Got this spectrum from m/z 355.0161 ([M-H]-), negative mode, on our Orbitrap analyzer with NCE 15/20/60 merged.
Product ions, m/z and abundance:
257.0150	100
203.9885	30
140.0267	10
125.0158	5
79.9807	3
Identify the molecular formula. C14H13ClN2O5S. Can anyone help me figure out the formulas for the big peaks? 257.0150 C10H10ClN2O2S-, 203.9885 C7H7ClNO2S-, 125.0158 C7H6Cl-. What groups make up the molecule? carboxylic acid; sulfonamide; benzene ring; aryl chloride. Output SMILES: O=S(=O)(c1ccc(Cl)cc1C)N1CCc2onc(C(=O)O)c2C1.
